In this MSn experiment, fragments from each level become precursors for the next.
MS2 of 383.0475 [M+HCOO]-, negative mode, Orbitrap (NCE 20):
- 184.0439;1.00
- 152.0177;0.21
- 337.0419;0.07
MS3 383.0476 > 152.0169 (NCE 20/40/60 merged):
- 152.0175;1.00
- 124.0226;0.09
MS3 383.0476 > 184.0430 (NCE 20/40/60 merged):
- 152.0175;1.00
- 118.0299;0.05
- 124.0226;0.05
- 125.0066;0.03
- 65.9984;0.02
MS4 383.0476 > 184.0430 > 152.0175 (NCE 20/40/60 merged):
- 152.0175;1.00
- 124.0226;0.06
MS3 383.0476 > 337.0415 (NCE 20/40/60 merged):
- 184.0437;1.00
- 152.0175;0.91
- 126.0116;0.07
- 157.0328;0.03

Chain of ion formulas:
C16H16ClN2O5S- -(C9H10ClNO4)-> C7H6NOS-
C16H16ClN2O5S- -(C8H6ClNO3)-> C8H10NO2S- -(CH4O)-> C7H6NOS-
C16H16ClN2O5S- -(CH2O2)-> C15H14ClN2O3S-
Q: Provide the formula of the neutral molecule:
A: C15H15ClN2O3S
Q: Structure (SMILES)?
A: COC(=O)c1c(NC(=O)Nc2cccc(Cl)c2)sc(C)c1C
Q: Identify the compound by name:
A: methyl 2-{[(3-chloroanilino)carbonyl]amino}-4,5-dimethyl-3-thiophenecarboxylate
